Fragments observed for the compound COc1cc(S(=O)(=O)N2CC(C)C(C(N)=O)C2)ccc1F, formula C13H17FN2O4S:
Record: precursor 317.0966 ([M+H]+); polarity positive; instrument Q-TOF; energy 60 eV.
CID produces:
* mz 74.015 intensity 9
* mz 75.023 intensity 29
* mz 77.039 intensity 47
* mz 81.013 intensity 3
* mz 82.021 intensity 7
* mz 82.066 intensity 3
* mz 92.026 intensity 4
* mz 95.029 intensity 100
* mz 97.045 intensity 12
* mz 110.017 intensity 57
* mz 123.036 intensity 3
* mz 125.040 intensity 25
* mz 153.047 intensity 2
CCS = 166.4
